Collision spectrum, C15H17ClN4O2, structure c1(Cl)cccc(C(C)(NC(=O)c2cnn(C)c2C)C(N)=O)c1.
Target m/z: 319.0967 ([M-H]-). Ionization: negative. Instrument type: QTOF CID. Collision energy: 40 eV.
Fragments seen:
mz,intensity,formula
95.062,100,C5H7N2-
111.000,6,C6H4Cl-
180.021,8,C9H7ClNO-
276.090,4,C14H15ClN3O-
Ion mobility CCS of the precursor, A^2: 178.0
